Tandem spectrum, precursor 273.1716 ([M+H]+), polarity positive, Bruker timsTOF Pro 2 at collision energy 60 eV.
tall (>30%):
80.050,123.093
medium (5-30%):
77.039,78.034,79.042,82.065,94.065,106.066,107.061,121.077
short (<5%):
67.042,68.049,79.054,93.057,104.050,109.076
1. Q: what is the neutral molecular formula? C15H20N4O
2. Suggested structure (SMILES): Cc1nn(C)c(C)c1CC(=O)NC(C)c1ccncc1
